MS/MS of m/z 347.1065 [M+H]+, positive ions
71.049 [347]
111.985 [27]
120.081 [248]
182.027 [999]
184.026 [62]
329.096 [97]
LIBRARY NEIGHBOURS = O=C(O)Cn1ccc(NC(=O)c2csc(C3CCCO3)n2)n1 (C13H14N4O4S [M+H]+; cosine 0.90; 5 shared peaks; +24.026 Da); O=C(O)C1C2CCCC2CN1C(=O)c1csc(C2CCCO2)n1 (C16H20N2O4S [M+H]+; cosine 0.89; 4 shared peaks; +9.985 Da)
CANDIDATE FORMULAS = C17H18N2O4S (+1.4 ppm), C17H21ClF2OS (+6.5 ppm), C12H22ClF2N2O3P (-9.4 ppm), C14H14N6O5 (-9.7 ppm); 94 CHNOPSFCl formulas within 10 ppm
FORMULA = C17H18N2O4S
FRAGMENTS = 329.096 C17H17N2O3S+; 182.027 C8H8NO2S+; 120.081 C8H10N+; 71.049 C4H7O+
GROUPS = carboxylic acid; amide; benzene ring; thiazole
SMILES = CC(C(=O)O)c1ccc(NC(=O)c2csc(C3CCCO3)n2)cc1
INSTRUMENT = Bruker timsTOF Pro 2
COLLISION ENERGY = 40 eV
CCS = 181.0
